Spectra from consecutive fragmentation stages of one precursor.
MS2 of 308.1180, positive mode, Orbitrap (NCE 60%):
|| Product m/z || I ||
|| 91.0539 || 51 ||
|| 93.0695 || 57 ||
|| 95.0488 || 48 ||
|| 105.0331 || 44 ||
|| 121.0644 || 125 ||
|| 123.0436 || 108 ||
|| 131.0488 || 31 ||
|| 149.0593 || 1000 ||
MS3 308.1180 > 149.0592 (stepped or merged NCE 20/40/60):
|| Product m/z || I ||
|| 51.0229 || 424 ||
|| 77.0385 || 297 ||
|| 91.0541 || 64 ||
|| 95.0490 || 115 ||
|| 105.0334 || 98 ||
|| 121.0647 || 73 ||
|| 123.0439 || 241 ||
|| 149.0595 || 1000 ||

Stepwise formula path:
C13H18N5O2S+ -(C4H9N5S)-> C9H9O2+
Q: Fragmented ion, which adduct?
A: [M+H]+
Q: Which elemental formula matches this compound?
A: C13H17N5O2S
Q: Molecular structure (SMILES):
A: Cn1nnnc1SCCNCc1ccc2c(c1)OCCO2
